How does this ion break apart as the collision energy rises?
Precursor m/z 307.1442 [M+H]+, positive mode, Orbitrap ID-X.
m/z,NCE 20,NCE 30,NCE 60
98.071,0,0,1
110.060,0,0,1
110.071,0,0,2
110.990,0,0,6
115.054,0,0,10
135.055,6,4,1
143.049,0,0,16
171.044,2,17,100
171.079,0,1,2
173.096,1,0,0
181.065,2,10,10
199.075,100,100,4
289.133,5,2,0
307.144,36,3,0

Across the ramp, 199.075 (C13H11O2+) is the base peak at the low end and 171.044 (C11H7O2+) at the high end.
Question: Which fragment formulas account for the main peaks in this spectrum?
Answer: 199.075 C13H11O2+, 181.065 C13H9O+, 171.044 C11H7O2+, 143.049 C10H7O+, 115.054 C9H7+
Question: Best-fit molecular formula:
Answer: C19H18N2O2
Question: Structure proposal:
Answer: Cc1ccnc(NC(=O)c2c(OCC)ccc3ccccc23)c1
